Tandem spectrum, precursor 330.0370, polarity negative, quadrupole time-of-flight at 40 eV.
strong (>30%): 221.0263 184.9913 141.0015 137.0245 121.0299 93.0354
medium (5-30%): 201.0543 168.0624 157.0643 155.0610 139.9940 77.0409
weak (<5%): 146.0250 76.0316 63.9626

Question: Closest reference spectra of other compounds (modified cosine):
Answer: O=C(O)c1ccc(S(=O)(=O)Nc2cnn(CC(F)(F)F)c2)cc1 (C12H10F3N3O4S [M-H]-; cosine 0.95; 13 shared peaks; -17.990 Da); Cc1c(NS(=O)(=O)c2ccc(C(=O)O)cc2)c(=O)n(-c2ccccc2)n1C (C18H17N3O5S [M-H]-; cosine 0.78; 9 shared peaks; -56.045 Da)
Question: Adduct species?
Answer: [M-H]-
Question: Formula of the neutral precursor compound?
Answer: C12H11F2N3O4S
Question: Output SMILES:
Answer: O=C(O)c1ccc(S(=O)(=O)Nc2cnn(CC(F)F)c2)cc1
